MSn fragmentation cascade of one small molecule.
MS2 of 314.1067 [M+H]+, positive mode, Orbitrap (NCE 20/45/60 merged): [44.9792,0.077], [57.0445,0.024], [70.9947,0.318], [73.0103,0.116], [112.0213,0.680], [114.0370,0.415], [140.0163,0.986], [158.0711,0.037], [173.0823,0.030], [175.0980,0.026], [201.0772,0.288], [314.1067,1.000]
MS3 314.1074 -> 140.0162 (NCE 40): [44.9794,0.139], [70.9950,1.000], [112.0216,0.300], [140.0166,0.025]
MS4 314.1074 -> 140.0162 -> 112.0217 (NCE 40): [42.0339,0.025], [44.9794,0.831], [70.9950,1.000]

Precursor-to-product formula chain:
C15H16N5OS+ -(C9H10N4)-> C6H6NOS+ -(CO)-> C5H6NS+
{"formula": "C15H15N5OS", "smiles": "Cc1nc(-c2cccc(NC(=O)c3sc(C)nc3C)c2)n[nH]1"}
